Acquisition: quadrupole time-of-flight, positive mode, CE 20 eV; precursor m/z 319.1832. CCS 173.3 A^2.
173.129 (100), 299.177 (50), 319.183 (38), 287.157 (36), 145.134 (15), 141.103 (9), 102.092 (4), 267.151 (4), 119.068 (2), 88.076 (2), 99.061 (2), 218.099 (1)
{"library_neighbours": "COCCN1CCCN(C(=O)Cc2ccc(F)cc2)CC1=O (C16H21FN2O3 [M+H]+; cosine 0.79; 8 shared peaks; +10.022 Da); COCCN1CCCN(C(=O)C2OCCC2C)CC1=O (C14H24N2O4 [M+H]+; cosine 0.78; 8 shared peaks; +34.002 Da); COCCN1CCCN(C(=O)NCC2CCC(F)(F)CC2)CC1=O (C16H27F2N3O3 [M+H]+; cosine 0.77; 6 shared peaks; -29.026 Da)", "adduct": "[M+H]+", "neutral_mass": "318.1755", "candidate_formulas": "C15H24F2N2O3 (+1.3 ppm), C10H25ClF2N6O (+4.0 ppm), C9H25F2N6O2P (+4.6 ppm), C18H23FN2O2 (+4.9 ppm), C14H26N2O6 (-9.9 ppm); 27 CHNOPSFCl formulas within 10 ppm", "formula": "C15H24F2N2O3", "rdbe": "4", "groups": "amide; lactam; methoxy", "name": "4-(4,4-difluorocyclohexanecarbonyl)-1-(2-methoxyethyl)-1,4-diazepan-2-one", "smiles": "COCCN1CCCN(C(=O)C2CCC(F)(F)CC2)CC1=O"}
